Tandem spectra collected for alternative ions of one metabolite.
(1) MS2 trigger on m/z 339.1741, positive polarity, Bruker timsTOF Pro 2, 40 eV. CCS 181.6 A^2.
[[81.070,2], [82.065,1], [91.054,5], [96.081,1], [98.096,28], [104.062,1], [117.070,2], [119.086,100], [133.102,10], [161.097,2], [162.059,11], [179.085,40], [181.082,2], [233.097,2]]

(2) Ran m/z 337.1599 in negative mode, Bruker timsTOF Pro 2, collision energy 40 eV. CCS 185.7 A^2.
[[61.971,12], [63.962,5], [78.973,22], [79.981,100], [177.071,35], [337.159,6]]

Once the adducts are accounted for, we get 338.1668 from 339.1741 as [M+H]+, 338.1672 from 337.1599 as [M-H]-.
Proposed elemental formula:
C17H26N2O3S
MS2 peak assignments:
from the [M+H]+ precursor, 162.059 C6H12NO2S+; 133.102 C10H13+; 119.086 C9H11+; 98.096 C6H12N+; 91.054 C7H7+
Identify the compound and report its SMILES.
Cc1ccc(CCC(=O)N2CCC(CS(N)(=O)=O)CC2)c(C)c1
